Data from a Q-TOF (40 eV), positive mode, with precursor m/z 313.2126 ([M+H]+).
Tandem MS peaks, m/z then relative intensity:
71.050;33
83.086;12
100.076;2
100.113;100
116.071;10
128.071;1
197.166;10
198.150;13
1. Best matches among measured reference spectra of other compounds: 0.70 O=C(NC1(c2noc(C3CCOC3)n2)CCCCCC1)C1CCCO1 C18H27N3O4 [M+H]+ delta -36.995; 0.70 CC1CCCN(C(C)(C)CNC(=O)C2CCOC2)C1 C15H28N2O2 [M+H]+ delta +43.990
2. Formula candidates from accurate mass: C16H28N2O4 (+1.3 ppm), C17H24N6 (-3.0 ppm), C10H29N6O3P (+4.6 ppm), C14H27F3N2O2 (+9.2 ppm); 17 CHNOPSFCl formulas within 10 ppm
3. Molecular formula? C16H28N2O4
4. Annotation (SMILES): CCCC(C)(CNC(=O)C1CCCO1)NC(=O)C1CCCO1
